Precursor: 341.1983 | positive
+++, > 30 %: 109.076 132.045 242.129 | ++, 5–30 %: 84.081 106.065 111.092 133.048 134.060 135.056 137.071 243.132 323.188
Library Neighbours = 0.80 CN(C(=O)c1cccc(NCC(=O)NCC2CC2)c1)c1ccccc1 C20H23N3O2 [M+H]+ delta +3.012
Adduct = [M+H]+
Neutral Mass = 340.1899
Formula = C19H24N4O2
Fragments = 242.129 C14H16N3O+; 135.056 C7H7N2O+; 134.060 C8H8NO+; 132.045 C8H6NO+; 109.076 C6H9N2+
Smiles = CCc1cc(C(=O)Nc2cccc(CN3CCCCC3=O)c2)n(C)n1
Name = 3-ethyl-1-methyl-N-{3-[(2-oxopiperidin-1-yl)methyl]phenyl}-1H-pyrazole-5-carboxamide
Instrument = Bruker timsTOF Pro 2
Collision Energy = 40 eV
Ccs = 175.7
